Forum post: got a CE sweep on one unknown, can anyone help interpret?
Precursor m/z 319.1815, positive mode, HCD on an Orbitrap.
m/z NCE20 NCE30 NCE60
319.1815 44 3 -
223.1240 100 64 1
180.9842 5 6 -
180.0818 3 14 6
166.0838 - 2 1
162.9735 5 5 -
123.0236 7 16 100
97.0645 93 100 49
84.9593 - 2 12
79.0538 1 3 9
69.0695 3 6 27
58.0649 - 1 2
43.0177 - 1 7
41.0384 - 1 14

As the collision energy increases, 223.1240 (C12H16FN2O+) gives way to 123.0236 (C7H4FO+) as the dominant ion.
{"adduct": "[M+H]+", "formula": "C18H23FN2O2", "smiles": "CC1(C)CC1C(=O)N1CCCN(C(=O)c2ccc(F)cc2)CC1"}
